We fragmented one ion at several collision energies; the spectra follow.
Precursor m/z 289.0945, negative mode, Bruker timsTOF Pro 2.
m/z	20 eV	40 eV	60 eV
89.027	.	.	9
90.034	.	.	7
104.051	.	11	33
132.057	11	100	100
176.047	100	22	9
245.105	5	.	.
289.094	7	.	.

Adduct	[M-H]-
Fragments	132.057 C7H6N3-
Formula	C13H14N4O4
Smiles	Cn1nnc2cc(C(=O)N3CCOCC3C(=O)O)ccc21
